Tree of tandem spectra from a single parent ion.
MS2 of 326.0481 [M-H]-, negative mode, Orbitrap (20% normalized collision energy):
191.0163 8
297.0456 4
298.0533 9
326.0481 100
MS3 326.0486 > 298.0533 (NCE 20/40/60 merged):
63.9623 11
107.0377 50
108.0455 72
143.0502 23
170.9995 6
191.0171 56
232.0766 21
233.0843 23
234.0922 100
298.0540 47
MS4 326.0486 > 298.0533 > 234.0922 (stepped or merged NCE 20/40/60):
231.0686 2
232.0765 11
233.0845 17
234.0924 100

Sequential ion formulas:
C17H12NO4S- -(CO)-> C16H12NO3S-
FORMULA: C17H13NO4S
SMILES: O=S(=O)(Nc1ccc2c(c1)OCO2)c1ccc2ccccc2c1
